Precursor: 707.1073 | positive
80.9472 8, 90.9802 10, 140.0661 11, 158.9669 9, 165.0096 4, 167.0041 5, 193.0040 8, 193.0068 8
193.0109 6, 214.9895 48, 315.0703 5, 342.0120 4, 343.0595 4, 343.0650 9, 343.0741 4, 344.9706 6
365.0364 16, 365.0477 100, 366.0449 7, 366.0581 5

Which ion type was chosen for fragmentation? [2M+Na]+
Theoretical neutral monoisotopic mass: 342.0587
Formula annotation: C16H11FN4O2S
Structure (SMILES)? Cc1ccc(-c2noc(Cn3cnc4sccc4c3=O)n2)cc1F
Which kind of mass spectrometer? Bruker timsTOF Pro 2
Which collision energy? 60 eV
Collision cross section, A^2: 238.0
